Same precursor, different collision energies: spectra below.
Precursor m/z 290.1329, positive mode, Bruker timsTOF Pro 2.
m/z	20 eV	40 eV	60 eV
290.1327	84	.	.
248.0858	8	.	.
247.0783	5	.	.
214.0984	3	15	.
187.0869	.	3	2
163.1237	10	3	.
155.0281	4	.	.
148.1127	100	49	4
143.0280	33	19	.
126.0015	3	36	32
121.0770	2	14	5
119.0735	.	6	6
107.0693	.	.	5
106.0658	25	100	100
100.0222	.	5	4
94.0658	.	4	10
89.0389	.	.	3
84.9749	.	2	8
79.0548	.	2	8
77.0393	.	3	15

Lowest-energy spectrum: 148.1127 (C10H14N+) on top. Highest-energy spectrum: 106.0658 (C7H8N+) on top.
Which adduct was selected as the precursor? [M+H]+
Molecular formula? C15H19N3OS
What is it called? 3-methyl-N-{[4-(propylamino)phenyl]methyl}-1,2-thiazole-4-carboxamide
Any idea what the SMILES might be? CCCNc1ccc(CNC(=O)c2csnc2C)cc1
